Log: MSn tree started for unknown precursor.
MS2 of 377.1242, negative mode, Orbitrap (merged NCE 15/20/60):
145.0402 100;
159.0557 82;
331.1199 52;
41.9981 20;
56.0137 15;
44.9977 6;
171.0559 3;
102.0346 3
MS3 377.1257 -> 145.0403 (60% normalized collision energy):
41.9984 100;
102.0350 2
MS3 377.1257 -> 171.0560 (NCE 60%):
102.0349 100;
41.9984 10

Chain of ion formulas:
C20H17N4O4- -(C12H12N2O3)-> C8H5N2O-
C20H17N4O4- -(C10H10N2O3)-> C10H7N2O-
{"adduct": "[M+HCOO]-", "formula": "C19H16N4O2", "smiles": "CC(Cc1nc(-c2ccccc2)no1)NC(=O)c1cccc(C#N)c1"}
